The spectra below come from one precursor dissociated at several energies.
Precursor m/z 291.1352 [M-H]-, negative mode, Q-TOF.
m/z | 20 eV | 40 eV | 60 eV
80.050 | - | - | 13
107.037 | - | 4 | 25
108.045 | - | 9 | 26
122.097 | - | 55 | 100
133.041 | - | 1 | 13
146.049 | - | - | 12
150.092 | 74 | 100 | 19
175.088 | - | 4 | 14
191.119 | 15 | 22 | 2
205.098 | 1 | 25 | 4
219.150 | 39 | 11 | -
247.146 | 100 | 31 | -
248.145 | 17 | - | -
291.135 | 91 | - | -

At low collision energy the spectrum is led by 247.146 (C14H19N2O2-); at high energy, 122.097 (C8H12N-) takes over.
FRAGMENTS: 247.146 C14H19N2O2-; 219.150 C13H19N2O-; 205.098 C11H13N2O2-; 191.119 C11H15N2O-; 175.088 C10H11N2O-; 150.092 C9H12NO-; 146.049 C8H6N2O-; 133.041 C7H5N2O-
FORMULA: C15H20N2O4
SMILES: Oc1cc(C(=O)N2CCCC2C(=O)O)cc(CC(C)C)n1
NAME: (2S)-1-[2-hydroxy-6-(2-methylpropyl)pyridine-4-carbonyl]pyrrolidine-2-carboxylic acid
